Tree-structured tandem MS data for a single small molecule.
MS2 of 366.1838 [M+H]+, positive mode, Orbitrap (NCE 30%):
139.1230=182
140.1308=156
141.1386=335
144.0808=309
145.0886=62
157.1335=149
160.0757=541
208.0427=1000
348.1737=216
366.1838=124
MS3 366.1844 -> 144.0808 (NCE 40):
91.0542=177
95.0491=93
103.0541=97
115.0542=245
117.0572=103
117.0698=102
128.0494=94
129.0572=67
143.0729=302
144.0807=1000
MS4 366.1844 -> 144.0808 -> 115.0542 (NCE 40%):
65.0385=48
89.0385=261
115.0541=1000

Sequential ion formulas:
C18H28N3O3S+ -(C8H18N2O3S)-> C10H10N+ -(CH3N)-> C9H7+
FORMULA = C18H27N3O3S
SMILES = c1(C)c(S(=O)(=O)N2CCN(CC(C)(C)O)CC2)c2ccccc2n1C
